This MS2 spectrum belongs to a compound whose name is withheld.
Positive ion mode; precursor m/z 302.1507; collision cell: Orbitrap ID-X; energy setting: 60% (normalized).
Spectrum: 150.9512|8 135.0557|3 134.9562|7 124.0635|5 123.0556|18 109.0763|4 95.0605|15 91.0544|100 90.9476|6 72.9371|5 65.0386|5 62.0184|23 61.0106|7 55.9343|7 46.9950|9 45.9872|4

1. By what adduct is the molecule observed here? [M+H]+
2. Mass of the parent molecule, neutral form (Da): 301.1426
3. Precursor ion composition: C16H20N3O3+
4. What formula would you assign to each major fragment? 123.0556 C6H7N2O+; 95.0605 C5H7N2+; 91.0544 C7H7+
5. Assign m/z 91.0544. C7H7+
6. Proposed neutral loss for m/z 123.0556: C10H13NO2
7. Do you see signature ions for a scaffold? 91.0544 = benzyl/tropylium
8. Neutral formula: C16H19N3O3
9. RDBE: 9
10. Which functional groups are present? amide, benzene ring, pyrazole
11. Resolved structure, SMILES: Cn1cc(C2CCOC2C(=O)NOCc2ccccc2)cn1
